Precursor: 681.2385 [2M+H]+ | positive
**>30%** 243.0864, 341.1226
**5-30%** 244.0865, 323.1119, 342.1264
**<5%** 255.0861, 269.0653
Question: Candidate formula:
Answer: C15H15F3N4O2
Question: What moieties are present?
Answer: amide, benzene ring, trifluoromethyl
Question: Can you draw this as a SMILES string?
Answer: Cc1nc(-c2cc(NC(=O)C3CCOC3)cc(C(F)(F)F)c2)n[nH]1
Question: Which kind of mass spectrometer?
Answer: Bruker timsTOF Pro 2
Question: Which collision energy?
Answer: 60 eV
Question: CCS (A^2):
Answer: 231.8
